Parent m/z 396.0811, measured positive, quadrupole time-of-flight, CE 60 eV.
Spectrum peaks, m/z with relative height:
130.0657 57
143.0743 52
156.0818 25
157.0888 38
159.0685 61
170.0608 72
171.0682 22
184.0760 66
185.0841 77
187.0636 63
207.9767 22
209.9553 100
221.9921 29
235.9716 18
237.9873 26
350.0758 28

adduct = [M+H]+
formula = C18H22BrNO4
fragments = 209.9553 C8H5BrNO+; 187.0636 C11H9NO2+; 185.0841 C12H11NO+; 184.0760 C12H10NO+; 170.0608 C11H8NO+
smiles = CC(CC(=O)O)CC(=O)N1CC2(CCOCC2)c2ccc(Br)cc21
name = 5-{6-bromo-1,2-dihydrospiro[indole-3,4'-oxan]-1-yl}-3-methyl-5-oxopentanoic acid
